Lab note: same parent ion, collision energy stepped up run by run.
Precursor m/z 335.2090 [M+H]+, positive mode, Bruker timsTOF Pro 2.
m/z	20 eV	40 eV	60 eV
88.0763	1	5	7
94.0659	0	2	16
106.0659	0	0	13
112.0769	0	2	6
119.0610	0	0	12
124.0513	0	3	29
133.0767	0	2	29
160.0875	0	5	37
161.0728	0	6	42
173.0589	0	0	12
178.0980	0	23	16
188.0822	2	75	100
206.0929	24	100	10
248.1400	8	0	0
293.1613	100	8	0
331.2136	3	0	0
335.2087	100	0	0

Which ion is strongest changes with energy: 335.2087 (C17H27N4O3+) at the low end, 188.0822 (C10H10N3O+) at the high end.
1. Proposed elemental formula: C17H26N4O3
2. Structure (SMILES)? CC(C)Oc1nccnc1N1CC(C)C(C(=O)N2CCOCC2)C1
